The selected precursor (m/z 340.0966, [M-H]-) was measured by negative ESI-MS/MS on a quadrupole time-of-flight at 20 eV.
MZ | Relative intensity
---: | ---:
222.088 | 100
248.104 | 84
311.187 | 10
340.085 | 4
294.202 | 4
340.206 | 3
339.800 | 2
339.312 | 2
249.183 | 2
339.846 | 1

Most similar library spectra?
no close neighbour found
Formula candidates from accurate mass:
C14H19N3O5S (-2.0 ppm), C13H25FNO2PS2 (-2.8 ppm), C13H17FN5O3P (-4.2 ppm), C12H18F3N3O3S (+5.2 ppm), C15H17F2N3O2S (+8.6 ppm); 74 CHNOPSFCl formulas within 10 ppm
Identify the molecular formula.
C14H19N3O5S
Best-matching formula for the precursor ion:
C14H18N3O5S-
Proposed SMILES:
COc1ccc(C(=O)NC(C)C(=O)N2CCS(=O)(=O)CC2)cn1
